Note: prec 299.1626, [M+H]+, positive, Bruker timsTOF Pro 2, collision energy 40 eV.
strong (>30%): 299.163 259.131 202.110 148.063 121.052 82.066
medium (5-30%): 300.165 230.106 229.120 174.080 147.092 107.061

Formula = C15H18N6O
Smiles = c12ccc(N3CCC(C(=O)NCC#CC)CC3)nn1cnn2
